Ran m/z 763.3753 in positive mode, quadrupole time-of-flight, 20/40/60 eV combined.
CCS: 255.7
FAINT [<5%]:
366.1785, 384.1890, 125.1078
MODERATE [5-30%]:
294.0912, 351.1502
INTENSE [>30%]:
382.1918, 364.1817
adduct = [2M+H]+
formula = C17H27N5O3S
rdbe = 7
smiles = CC(CN)N(C)C(=O)CCc1nc2cc(S(=O)(=O)N(C)C)ccc2n1C
